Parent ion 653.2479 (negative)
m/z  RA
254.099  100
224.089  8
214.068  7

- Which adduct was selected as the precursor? [2M-H]-
- What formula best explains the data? C16H19F2NO4
- Annotation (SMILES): C1COCC(C(=O)N(CCC(=O)O)Cc2ccc(F)c(F)c2)C1
- Instrument: Bruker timsTOF Pro 2
- Collision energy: 60 eV
- Collision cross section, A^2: 253.4
